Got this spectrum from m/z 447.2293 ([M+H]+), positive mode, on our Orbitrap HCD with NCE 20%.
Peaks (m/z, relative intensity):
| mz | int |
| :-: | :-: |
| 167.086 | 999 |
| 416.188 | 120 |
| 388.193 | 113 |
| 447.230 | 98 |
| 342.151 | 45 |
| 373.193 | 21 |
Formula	C27H30N2O4
Smiles	CCOC(=O)C12CCCC=C1N(Cc1ccc(-c3ccccc3)cc1)C(=O)C2CC(=O)NC
Name	Fumarate hydratase-IN-1
